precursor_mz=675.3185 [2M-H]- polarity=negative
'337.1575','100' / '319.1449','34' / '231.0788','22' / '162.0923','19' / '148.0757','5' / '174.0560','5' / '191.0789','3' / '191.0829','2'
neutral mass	338.1630
formula	C20H22N2O3
groups	phenol; alcohol; urea; benzene ring
smiles	O=C(NCC1(O)Cc2ccccc2C1)NC1CCc2c(O)cccc21
instrument	Bruker timsTOF Pro 2
collision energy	40 eV
ccs	255.9
